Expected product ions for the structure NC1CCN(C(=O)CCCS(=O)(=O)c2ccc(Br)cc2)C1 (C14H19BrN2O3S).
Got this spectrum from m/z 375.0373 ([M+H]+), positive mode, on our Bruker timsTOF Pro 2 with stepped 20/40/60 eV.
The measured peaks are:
MZ:
70.0662 87.0927 109.0769 127.0872 154.9496 155.1182 202.9168 218.9111 260.9586 288.9526 375.0375
Relative:
3 11 3 2 27 11 5 23 19 9 100
Ion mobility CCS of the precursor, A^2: 179.2
